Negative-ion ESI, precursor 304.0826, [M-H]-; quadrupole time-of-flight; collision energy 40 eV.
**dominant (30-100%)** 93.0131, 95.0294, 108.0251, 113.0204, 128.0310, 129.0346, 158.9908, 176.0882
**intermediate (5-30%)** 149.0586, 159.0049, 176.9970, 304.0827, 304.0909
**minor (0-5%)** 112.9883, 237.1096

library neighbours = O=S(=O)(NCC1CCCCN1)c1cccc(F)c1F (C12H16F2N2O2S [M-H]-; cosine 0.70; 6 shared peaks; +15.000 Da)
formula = C13H17F2NO3S
precursor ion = C13H16F2NO3S-
name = 2,5-difluoro-N-[(2-methyloxan-4-yl)methyl]benzene-1-sulfonamide
smiles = CC1CC(CNS(=O)(=O)c2cc(F)ccc2F)CCO1
